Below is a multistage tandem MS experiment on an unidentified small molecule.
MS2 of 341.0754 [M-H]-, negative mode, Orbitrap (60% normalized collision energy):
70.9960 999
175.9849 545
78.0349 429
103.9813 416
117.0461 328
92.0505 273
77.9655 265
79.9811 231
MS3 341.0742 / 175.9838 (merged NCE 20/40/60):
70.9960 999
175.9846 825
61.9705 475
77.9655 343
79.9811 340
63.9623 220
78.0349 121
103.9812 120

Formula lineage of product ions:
C13H17N4O3S2-, minus C8H11N3O gives C5H6NO2S2-
Candidate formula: C13H18N4O3S2. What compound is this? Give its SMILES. Cc1cc(S(N)(=O)=O)sc1C(=O)NCCCn1ccnc1C.
